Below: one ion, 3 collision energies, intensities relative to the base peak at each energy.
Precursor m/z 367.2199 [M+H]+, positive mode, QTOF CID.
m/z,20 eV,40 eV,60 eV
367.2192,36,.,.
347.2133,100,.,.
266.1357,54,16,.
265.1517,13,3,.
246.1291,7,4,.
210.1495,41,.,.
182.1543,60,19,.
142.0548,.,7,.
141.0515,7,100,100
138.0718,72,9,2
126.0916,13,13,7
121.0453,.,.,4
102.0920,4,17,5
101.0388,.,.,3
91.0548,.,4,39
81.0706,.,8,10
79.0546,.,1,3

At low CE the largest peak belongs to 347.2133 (C20H28FN2O2+); by high CE, 141.0515 (C8H7F2+) is largest.
Question: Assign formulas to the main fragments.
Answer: 347.2133 C20H28FN2O2+; 266.1357 C15H18F2NO+; 265.1517 C15H19F2N2+; 210.1495 C12H20NO2+; 182.1543 C11H20NO+; 141.0515 C8H7F2+; 138.0718 C8H9FN+; 126.0916 C7H12NO+
Question: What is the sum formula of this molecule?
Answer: C20H28F2N2O2
Question: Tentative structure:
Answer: CC(C)(C)C(=O)NC1CCC(C(=O)NCc2ccc(C(F)F)cc2)CC1
